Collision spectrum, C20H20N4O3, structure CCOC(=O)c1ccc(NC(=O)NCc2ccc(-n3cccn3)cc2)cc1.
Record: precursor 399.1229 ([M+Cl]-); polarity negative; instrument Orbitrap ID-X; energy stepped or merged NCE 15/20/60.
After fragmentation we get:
strong (above 30% of base peak):
135.0322, 164.0714 [C9H10NO2-], 363.1453 [C20H19N4O3-]
medium (5-30%):
91.0423 [C6H5N-], 92.0501 [C6H6N-], 136.0400 [C7H6NO2-], 399.1212
